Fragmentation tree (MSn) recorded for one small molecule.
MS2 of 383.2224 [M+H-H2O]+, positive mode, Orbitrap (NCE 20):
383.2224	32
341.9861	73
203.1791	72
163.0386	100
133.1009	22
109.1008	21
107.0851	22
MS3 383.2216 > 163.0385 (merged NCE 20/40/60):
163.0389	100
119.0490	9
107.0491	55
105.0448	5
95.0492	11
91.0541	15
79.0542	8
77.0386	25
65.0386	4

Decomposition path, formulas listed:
C24H31O4+ -(C15H24O)-> C9H7O3+
Chemical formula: C24H32O5
Into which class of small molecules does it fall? Phenylpropanoids and polyketides / Coumarins and derivatives
Best-matching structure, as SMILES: CC1(O)CCC2C(C)(C)C(O)CCC2(C)C1COc1ccc2ccc(=O)oc2c1
Name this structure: 7-[(2,6-dihydroxy-2,5,5,8a-tetramethyl-3,4,4a,6,7,8-hexahydro-1H-naphthalen-1-yl)methoxy]chromen-2-one
Note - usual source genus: Ferula
